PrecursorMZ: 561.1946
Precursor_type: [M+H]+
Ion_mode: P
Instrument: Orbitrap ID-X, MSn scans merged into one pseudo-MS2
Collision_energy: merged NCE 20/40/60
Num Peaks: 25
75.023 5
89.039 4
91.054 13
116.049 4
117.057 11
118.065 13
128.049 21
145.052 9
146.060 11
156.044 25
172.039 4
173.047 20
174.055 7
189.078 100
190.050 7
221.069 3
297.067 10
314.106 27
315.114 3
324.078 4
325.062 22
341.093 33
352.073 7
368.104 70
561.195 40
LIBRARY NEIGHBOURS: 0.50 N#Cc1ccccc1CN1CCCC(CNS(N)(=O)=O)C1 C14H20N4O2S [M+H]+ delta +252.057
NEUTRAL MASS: 560.1871
FORMULA: C30H26F2N4O5
CLASS: Benzenoids > Benzene and substituted derivatives > Anilides
SMILES: COc1cc2nccc(Oc3ccc(NC(=O)c4nn(-c5ccc(F)cc5C)cc4OCC)cc3F)c2cc1OC
